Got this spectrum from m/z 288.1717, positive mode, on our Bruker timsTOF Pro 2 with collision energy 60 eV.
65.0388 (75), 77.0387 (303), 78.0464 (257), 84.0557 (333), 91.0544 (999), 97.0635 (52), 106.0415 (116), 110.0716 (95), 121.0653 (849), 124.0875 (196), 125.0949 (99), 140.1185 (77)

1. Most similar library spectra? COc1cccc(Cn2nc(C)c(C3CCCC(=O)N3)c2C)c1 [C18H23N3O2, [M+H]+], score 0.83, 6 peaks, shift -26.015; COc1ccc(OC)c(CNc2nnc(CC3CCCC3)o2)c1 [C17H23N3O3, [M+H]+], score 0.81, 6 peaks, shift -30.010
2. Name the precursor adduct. [M+H]+
3. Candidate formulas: C13H22FN3O3 (-0.3 ppm), C7H23FN7O2P (+3.3 ppm), C16H21N3O2 (+3.6 ppm), C13H25N3O2S (-8.1 ppm), C13H22F5N (-9.8 ppm); 16 CHNOPSFCl formulas within 10 ppm
4. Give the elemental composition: C16H21N3O2
5. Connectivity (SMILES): CC(C)(C)c1cc(NC(=O)Cc2cccc(OC)c2)[nH]n1
